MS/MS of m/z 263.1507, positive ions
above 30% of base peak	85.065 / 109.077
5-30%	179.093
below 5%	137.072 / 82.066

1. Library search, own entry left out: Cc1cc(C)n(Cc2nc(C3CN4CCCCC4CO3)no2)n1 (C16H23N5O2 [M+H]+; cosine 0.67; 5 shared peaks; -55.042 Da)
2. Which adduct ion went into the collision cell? [M+H]+
3. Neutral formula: C13H18N4O2
4. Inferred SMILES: COC1(c2noc(Cn3nc(C)cc3C)n2)CCC1
5. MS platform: Bruker timsTOF Pro 2
6. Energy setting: 20/40/60 eV combined
7. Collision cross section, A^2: 162.1
